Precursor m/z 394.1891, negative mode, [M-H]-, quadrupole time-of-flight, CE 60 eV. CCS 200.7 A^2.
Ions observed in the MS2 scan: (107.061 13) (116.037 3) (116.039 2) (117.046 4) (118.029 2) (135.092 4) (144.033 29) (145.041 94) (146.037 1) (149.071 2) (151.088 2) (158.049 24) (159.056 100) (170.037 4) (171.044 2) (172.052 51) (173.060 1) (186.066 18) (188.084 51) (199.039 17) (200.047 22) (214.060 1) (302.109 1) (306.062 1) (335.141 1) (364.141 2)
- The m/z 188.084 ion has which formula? C10H10N3O-
- Which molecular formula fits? C21H25N5O3
- RDBE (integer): 12
- Which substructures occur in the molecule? amide, benzene ring, pyrazole, pyrimidine
- Elucidated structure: c12c(nn(CC)c1C(=O)N(C)Cc1nc3ccccc3c(=O)[nH]1)C(C)OC(C)C2
